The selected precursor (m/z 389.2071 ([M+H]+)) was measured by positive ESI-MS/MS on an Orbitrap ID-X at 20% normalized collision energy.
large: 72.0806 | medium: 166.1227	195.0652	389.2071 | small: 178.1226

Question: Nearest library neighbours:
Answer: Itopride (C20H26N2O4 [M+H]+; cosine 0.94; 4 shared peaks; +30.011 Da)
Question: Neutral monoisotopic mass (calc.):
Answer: 388.1998
Question: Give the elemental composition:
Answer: C21H28N2O5
Question: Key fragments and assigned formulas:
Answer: 195.0652 C10H11O4+, 166.1227 C10H16NO+, 72.0806 C4H10N+
Question: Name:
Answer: trimethobenzamide
Question: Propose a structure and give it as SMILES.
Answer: COc1cc(C(=O)NCc2ccc(OCCN(C)C)cc2)cc(OC)c1OC
